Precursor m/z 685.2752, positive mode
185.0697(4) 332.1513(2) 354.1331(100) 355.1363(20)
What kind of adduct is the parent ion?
[2M+Na]+
What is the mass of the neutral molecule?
331.1433
What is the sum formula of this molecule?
C19H17N5O
Write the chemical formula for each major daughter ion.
354.1331 C19H17N5NaO+
Identify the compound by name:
1-benzyl-N-[5-cyano-2-(methylamino)phenyl]-1H-pyrazole-4-carboxamide
Q: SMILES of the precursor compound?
N#Cc1ccc(NC)c(NC(=O)c2cnn(Cc3ccccc3)c2)c1
Instrument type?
Bruker timsTOF Pro 2
Which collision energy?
stepped 20/40/60 eV
Collision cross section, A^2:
265.3
